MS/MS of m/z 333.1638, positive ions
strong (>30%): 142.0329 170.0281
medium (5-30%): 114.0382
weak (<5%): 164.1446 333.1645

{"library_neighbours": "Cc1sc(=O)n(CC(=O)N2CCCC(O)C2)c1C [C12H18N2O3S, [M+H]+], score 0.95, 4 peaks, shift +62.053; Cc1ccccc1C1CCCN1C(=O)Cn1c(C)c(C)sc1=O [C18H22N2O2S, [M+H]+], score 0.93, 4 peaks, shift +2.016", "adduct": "[M+H]+", "neutral_mass": "332.1558", "formula": "C18H24N2O2S", "fragments": "170.0281 C7H8NO2S+; 142.0329 C6H8NOS+; 114.0382 C5H8NS+", "name": "2-(4,5-dimethyl-2-oxo-2,3-dihydro-1,3-thiazol-3-yl)-N-(2,5-dimethylphenyl)-N-(propan-2-yl)acetamide", "smiles": "Cc1ccc(C)c(N(C(=O)Cn2c(C)c(C)sc2=O)C(C)C)c1", "instrument": "Bruker timsTOF Pro 2", "collision_energy": "20 eV", "ccs": "175.8"}
